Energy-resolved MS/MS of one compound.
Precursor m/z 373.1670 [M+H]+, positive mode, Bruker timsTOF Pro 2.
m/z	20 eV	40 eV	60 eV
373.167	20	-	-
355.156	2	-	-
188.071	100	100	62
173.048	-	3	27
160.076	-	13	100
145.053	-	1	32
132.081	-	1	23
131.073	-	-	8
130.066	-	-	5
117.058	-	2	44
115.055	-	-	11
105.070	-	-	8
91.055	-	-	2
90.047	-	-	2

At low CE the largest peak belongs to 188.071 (C11H10NO2+); by high CE, 160.076 (C10H10NO+) is largest.
1. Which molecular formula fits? C22H20N4O2
2. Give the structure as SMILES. CC1(C)C(=O)Nc2ccc(C(=O)NCc3ncc(-c4ccccc4)cn3)cc21
